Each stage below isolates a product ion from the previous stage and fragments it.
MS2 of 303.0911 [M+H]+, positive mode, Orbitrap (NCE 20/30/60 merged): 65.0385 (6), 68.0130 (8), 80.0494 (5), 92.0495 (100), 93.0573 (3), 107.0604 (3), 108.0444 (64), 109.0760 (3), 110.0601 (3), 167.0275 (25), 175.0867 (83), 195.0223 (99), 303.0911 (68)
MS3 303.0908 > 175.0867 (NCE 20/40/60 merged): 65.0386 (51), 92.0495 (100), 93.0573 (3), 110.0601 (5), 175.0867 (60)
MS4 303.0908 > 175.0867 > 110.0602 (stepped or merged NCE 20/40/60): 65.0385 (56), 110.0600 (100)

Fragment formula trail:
C14H15N4O2S+ -(C4H4N2OS)-> C10H11N2O+
Q: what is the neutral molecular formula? C14H14N4O2S
Propose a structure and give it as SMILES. O=C(CC1CSc2nccc(=O)n21)NCc1cccnc1
